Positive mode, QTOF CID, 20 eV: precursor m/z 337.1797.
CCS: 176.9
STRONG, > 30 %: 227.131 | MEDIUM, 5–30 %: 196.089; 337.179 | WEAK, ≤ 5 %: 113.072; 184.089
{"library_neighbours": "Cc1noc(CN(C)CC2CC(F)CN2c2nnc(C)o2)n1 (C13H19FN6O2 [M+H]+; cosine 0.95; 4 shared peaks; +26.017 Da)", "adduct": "[M+H]+", "neutral_mass": "336.1710", "formula": "C15H21FN6O2", "fragments": "227.131 C10H16FN4O+, 196.089 C9H11FN3O+", "groups": "tertiary amine, pyrrolidine", "smiles": "Cc1nnc(N2CC(F)CC2CN(C)Cc2nc(C3CC3)no2)o1"}
